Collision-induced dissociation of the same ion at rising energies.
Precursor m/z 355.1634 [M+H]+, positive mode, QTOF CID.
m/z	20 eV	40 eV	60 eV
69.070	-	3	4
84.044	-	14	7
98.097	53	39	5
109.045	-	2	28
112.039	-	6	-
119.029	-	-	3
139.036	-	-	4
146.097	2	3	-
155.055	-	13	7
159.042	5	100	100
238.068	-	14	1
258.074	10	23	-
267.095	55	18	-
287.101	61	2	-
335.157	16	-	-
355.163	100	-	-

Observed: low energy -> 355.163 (C18H22F3N2O2+) base peak; high energy -> 159.042 (C8H6F3+) base peak.
Proposed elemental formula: C18H21F3N2O2
Compound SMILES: O=C(NCc1ccc(C(F)(F)F)cc1)C1CC(=O)N(C2CCCC2)C1
